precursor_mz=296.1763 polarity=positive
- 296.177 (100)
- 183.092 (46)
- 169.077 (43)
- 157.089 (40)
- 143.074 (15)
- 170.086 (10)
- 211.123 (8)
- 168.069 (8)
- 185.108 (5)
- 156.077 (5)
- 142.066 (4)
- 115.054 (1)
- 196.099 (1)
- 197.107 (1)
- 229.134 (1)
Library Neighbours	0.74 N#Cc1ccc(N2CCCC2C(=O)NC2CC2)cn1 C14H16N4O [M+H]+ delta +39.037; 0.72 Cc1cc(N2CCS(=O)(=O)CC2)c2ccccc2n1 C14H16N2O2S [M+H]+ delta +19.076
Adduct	[M+H]+
Formula	C18H21N3O
Fragments	211.123 C14H15N2+, 183.092 C12H11N2+, 170.086 C11H10N2+, 169.077 C11H9N2+, 143.074 C10H9N+
Smiles	Cc1ccc2nccc(N3CCCC3C(=O)NC3CC3)c2c1
Instrument	Bruker timsTOF Pro 2
Collision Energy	stepped 20/40/60 eV
Ccs	170.2
